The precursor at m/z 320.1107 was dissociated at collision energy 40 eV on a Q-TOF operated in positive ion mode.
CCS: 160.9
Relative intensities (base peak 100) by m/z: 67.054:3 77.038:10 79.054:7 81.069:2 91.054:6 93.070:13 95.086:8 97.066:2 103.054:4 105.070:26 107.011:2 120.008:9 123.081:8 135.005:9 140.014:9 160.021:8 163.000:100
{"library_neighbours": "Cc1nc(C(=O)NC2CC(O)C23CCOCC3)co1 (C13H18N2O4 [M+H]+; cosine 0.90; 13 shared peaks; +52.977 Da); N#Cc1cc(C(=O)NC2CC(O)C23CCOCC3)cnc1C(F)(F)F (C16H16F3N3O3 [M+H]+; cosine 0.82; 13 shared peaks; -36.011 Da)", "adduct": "[M+H]+", "neutral_mass": "319.1031", "formula": "C14H16F3NO4", "precursor_ion": "C14H17F3NO4+", "name": "N-[(1R,3R)-3-hydroxy-7-oxaspiro[3.5]nonan-1-yl]-2-(trifluoromethyl)furan-3-carboxamide", "smiles": "O=C(NC1CC(O)C12CCOCC2)c1ccoc1C(F)(F)F"}
